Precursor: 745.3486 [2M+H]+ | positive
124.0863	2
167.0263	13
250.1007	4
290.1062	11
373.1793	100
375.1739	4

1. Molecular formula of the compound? C20H25ClN4O
2. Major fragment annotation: 373.1793 C20H26ClN4O+, 250.1007 C14H17ClNO+, 167.0263 C9H8ClO+
3. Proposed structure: Cc1cc(Cl)c(C(=O)N2CCCCC2c2nnc3n2CCCC3)cc1C
4. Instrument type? Bruker timsTOF Pro 2
5. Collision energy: 20/40/60 eV combined
6. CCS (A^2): 277.6
